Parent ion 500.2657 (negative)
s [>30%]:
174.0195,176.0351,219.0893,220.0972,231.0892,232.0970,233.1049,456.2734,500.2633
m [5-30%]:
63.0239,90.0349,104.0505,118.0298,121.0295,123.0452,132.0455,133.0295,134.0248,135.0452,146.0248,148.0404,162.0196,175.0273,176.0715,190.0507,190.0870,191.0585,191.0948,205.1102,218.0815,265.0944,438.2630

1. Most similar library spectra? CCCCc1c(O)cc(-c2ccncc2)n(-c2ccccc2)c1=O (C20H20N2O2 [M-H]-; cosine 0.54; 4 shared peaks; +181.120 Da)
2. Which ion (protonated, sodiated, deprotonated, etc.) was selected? [M-H]-
3. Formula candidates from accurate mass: C28H39NO7 (+0.6 ppm), C29H43NO2S2 (-1.1 ppm), C24H38F3N5OS (-3.9 ppm), C26H36FN5O4 (-4.3 ppm); 70 CHNOPSFCl formulas within 5 ppm
4. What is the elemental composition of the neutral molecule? C28H39NO7
5. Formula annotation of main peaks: 456.2734 C27H38NO5-; 438.2630 C27H36NO4-; 232.0970 C13H14NO3-; 220.0972 C12H14NO3-; 191.0585 C10H9NO3-; 190.0507 C10H8NO3-; 176.0351 C9H6NO3-; 174.0195 C9H4NO3-
6. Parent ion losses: CO2 (carbon dioxide) to 456.2734
7. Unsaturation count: 10
8. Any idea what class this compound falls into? Organic acids and derivatives > Carboxylic acids and derivatives > Amino acids, peptides, and analogues
9. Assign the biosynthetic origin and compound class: Terpenoids / Pseudoalkaloids
10. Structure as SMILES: CC(C)C(C(=O)O)N1Cc2c(cc(O)c3c2OC2(C3)C(C)CCC3C(C)(C)C(O)C(O)CC32C)C1=O
11. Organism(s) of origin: Stachybotrys chartarum
12. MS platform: Orbitrap ID-X, MSn scans merged into one pseudo-MS2
13. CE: stepped or merged NCE 20/40/45/60
